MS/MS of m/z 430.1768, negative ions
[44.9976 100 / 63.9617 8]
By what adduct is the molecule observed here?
[M+HCOO]-
Mass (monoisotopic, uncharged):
385.1784
Formula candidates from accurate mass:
C16H27N5O4S (+0.6 ppm), C18H34Cl2FNS (+3.4 ppm), C15H31NO8S (+4.0 ppm), C18H28ClN3O4 (+4.6 ppm); 39 CHNOPSFCl formulas within 5 ppm
MolecularFormula:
C16H27N5O4S
Structure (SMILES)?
CCCCS(=O)(=O)N(C)CC(=O)NCc1nccc(N2CCOCC2)n1
Which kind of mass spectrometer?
Orbitrap ID-X
CE:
60% (normalized)
